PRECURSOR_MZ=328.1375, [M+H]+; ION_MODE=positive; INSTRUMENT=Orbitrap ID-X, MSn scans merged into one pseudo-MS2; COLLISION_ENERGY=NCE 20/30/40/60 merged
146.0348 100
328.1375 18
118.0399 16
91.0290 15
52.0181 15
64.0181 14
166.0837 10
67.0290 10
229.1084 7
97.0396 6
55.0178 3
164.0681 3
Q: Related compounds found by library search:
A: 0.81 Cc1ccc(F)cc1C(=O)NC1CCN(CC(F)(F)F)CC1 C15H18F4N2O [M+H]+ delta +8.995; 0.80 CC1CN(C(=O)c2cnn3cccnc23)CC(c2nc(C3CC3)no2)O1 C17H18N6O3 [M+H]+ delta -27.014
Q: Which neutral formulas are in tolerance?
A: C14H16F3N5O (-1.4 ppm), C11H23ClFN5OS (+1.9 ppm), C11H17N7O5 (+3.4 ppm), C13H23F2NO4S (-4.2 ppm), C11H26ClN5S2 (-4.9 ppm); 21 CHNOPSFCl formulas within 5 ppm
Q: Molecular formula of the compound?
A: C14H16F3N5O
Q: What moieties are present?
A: amide; tertiary amine; piperidine; pyrazole; trifluoromethyl
Q: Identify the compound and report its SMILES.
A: O=C(NC1CCN(CC(F)(F)F)CC1)c1cnn2ccncc12
